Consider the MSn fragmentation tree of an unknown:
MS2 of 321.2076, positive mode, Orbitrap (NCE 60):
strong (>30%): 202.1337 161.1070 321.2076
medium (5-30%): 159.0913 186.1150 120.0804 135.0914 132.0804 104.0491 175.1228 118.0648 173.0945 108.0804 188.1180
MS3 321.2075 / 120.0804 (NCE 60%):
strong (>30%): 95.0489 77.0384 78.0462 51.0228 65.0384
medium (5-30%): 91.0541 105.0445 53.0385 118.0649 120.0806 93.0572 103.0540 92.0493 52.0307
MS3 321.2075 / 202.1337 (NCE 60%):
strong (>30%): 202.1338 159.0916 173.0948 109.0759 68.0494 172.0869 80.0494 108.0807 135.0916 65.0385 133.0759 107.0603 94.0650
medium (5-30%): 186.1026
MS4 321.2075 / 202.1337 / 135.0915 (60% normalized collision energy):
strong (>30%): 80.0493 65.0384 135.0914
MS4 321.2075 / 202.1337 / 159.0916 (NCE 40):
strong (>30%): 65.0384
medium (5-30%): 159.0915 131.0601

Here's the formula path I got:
C20H25N4+, minus C12H15N3 gives C8H10N+
C20H25N4+, minus C8H9N gives C12H16N3+, minus C4H5N gives C8H11N2+
C20H25N4+, minus C8H9N gives C12H16N3+, minus C2H5N gives C10H11N2+
1. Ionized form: [M+H]+
2. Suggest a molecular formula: C20H24N4
3. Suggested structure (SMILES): c1ccc(N2CCN(c3nc(C4CC4)nc4c3CCC4)CC2)cc1
